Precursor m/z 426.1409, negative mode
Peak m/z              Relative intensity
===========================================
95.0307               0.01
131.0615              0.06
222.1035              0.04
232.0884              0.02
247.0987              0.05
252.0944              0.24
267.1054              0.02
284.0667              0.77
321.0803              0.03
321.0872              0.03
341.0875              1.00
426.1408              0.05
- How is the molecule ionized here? [M-H]-
- From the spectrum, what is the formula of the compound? C21H22FN5O2S
- Label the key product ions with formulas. 341.0875 C17H14FN4OS-, 284.0667 C15H11FN3S-, 252.0944 C15H11FN3-
- Proposed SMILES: Cc1ccc(-n2c(SCC(=O)NC(=O)NC(C)C)nnc2-c2ccccc2F)cc1
- MS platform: Bruker timsTOF Pro 2
- Which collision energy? stepped 20/40/60 eV
- Collision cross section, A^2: 201.6
